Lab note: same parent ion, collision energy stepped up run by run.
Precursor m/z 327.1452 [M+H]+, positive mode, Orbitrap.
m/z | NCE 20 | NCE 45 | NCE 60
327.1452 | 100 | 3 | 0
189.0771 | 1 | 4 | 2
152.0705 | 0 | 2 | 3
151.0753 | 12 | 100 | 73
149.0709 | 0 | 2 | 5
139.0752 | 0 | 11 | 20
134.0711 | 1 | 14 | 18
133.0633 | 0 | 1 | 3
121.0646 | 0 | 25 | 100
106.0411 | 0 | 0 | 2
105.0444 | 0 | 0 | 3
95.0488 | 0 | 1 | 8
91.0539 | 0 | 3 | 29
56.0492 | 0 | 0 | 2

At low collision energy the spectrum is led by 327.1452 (C17H19N4O3+); at high energy, 121.0646 (C8H9O+) takes over.
Fragments	151.0753 C9H11O2+; 139.0752 C8H11O2+; 134.0711 C7H8N3+; 121.0646 C8H9O+; 91.0539 C7H7+
Formula	C17H18N4O3
Name	N-[(2,4-dimethoxyphenyl)methyl]-2-methylimidazo[1,2-b]pyridazine-6-carboxamide
Smiles	COc1ccc(CNC(=O)c2ccc3nc(C)cn3n2)c(OC)c1
